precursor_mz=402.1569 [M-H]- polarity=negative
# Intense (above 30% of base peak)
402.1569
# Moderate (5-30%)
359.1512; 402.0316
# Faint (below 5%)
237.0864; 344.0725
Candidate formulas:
C22H21N5O3 (-0.7 ppm), C16H27Cl2N7O (-3.1 ppm), C17H30ClF3NO2P (-3.2 ppm); 54 CHNOPSFCl formulas within 5 ppm
What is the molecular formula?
C22H21N5O3
Structure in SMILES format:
Nc1c(C(=O)N2CCN(C3c4ccccc4-c4ccccc43)CC2)[nH]c(=O)[nH]c1=O
Instrument:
Orbitrap ID-X
Energy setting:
NCE 20
